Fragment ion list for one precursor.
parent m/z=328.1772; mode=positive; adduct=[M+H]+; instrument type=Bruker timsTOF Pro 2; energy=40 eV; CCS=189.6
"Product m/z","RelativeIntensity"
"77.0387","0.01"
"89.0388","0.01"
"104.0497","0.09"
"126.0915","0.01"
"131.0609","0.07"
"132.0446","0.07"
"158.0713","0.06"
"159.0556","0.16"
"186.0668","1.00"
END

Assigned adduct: [M+H]+. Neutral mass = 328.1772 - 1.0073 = 327.1699 Da.
Elemental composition C17H21N5O2 (+1.2 ppm, RDBE 10), picked from 30 formulas within 10 ppm.
Fragments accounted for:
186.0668 C10H8N3O+, loss of C7H14N2O
158.0713 C9H8N3+, loss of C8H14N2O2
132.0446 C8H6NO+, loss of C9H16N4O
104.0497 C7H6N+, loss of C10H16N4O2
Possible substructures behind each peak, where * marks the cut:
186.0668 *C(=O)c1ccc(-n2cncn2)c(C)c1
158.0713 *c1ccc(-n2cncn2)c(C)c1
Assigned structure c1ncnn1-c1ccc(C(=O)N2CC3OCCN(C)C3C2)cc1C; molecular formula C17H21N5O2.
